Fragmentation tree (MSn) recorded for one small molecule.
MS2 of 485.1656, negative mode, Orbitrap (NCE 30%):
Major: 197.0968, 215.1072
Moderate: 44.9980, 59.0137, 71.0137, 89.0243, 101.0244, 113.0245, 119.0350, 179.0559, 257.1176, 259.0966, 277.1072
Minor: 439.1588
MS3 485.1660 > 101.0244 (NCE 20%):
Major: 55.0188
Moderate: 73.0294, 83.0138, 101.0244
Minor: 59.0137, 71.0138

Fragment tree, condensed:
C22H29O12- -(C18H24O9)-> C4H5O3-
Adduct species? [M+HCOO]-. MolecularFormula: C21H28O10. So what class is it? Carbohydrates and carbohydrate conjugates. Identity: Cichorioside B. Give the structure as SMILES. CC1=C2C(=O)C=C(COC3OC(CO)C(O)C(O)C3O)C2C2OC(=O)C(C)C2C(O)C1. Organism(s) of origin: Cichorium intybus, Cichorium endivia, Mulgedium pulchellum, among others.
